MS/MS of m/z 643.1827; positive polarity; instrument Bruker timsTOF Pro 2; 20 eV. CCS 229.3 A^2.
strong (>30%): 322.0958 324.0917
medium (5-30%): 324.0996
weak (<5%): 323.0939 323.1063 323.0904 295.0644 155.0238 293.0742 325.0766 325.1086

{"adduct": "[2M+H]+", "neutral_mass": "321.0880", "formula": "C15H16ClN3O3", "smiles": "N1CC(C)(c2nc(Cc3cc(Cl)ccc3OC)no2)CC1=O"}
